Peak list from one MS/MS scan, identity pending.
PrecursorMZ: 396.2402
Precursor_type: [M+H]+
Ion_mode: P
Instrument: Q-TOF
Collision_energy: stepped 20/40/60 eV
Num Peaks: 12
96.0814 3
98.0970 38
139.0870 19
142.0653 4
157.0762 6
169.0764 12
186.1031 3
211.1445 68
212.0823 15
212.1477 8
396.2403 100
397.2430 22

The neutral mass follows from [M+H]+ as 396.2402 - 1.0073 = 395.2329 Da.
Candidates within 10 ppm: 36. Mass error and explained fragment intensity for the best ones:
C19H30FN5O3 -0.9 ppm, 71%
C22H29N5O2 +2.0 ppm, 85%
C20H34N3O3P -2.2 ppm, 71%
C19H33N5O2S -6.5 ppm, 75%
C22H29N5O2 explains the most fragment signal, so it is taken as the formula (+2.0 ppm, 11 rings plus double bonds).
Subformula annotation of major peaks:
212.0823 C12H10N3O+, loss of C10H20N2O
211.1445 C11H19N2O2+, loss of C11H11N3
186.1031 C11H12N3+, loss of C11H18N2O2
169.0764 C11H9N2+, loss of C11H21N3O2
157.0762 C10H9N2+, loss of C12H21N3O2
142.0653 C10H8N+, loss of C12H22N4O2
139.0870 C7H11N2O+, loss of C15H19N3O
98.0970 C6H12N+, loss of C16H18N4O2
96.0814 C6H10N+, loss of C16H20N4O2
Product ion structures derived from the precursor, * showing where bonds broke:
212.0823 *C(=O)N1Cc2cnn(-c3ccccc3)c2C1
211.1445 *C(=O)NC1CCN(CC2CCOC2)CC1
186.1031 *N1Cc2cnn(-c3ccccc3)c2C1
169.0764 *Cc1cnn(-c2ccccc2)c1C*
This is N-{1-[(oxolan-3-yl)methyl]piperidin-4-yl}-1-phenyl-1H,4H,5H,6H-pyrrolo[3,4-c]pyrazole-5-carboxamide (C22H29N5O2): O=C(NC1CCN(CC2CCOC2)CC1)N1Cc2cnn(-c3ccccc3)c2C1
